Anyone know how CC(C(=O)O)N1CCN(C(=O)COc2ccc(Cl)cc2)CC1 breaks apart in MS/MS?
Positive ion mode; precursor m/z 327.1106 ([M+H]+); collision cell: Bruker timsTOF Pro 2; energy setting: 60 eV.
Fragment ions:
m/z: 75.0233 | int: 8; m/z: 77.0393 | int: 16; m/z: 83.0607 | int: 15; m/z: 84.0686 | int: 13; m/z: 84.0815 | int: 7; m/z: 97.0766 | int: 32; m/z: 98.0845 | int: 18; m/z: 111.0002 | int: 100; m/z: 112.0762 | int: 26; m/z: 113.0157 | int: 12; m/z: 113.1080 | int: 24; m/z: 141.0108 | int: 8
CCS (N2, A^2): 172.6
